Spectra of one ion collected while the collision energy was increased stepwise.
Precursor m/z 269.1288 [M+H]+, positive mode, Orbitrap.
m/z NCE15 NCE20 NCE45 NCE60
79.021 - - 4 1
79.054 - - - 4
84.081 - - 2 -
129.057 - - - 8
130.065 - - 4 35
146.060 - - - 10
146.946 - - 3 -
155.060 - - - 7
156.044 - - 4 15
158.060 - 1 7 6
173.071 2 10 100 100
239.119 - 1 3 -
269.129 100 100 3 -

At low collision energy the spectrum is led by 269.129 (C16H17N2O2+); at high energy, 173.071 (C10H9N2O+) takes over.
Fragments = 173.071 C10H9N2O+; 156.044 C10H6NO+; 130.065 C9H8N+
Formula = C16H16N2O2
Smiles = c1cc(C(=O)NC2C=CC(CO)C2)c2ccncc2c1
